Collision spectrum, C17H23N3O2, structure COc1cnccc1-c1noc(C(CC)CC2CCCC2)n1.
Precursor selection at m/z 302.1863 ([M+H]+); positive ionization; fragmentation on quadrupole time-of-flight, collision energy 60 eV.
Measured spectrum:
[66.0340,0.03] C4H4N+
[78.0339,0.06] C5H4N+
[80.0493,0.05] C5H6N+
[92.0372,0.06] C5H4N2+
[93.0451,0.20] C5H5N2+
[94.0291,0.08] C5H4NO+
[95.0367,0.06] C5H5NO+
[107.0606,0.04] C6H7N2+
[120.0450,1.00] C7H6NO+
[121.0402,0.32] C6H5N2O+
[135.0428,0.06]
[135.0561,0.13] C7H7N2O+
[136.0276,0.03]
[150.0665,0.06] C7H8N3O+
[151.0508,0.40]
[204.0774,0.20] C10H10N3O2+
Ion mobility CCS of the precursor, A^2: 184.2
